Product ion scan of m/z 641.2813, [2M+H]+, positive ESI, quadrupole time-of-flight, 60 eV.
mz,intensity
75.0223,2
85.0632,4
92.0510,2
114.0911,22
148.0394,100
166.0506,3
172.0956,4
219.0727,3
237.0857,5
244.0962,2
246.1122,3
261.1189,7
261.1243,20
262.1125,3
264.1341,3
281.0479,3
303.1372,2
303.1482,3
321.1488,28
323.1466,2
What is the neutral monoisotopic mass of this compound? 320.1372. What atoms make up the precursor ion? C32H41N4O10+. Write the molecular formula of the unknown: C16H20N2O5. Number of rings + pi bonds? 8. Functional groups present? carboxylic acid, amide, benzene ring. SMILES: C(=O)(c1cccc(C(N)=O)c1)N(CCC(=O)O)CC1CCCO1.
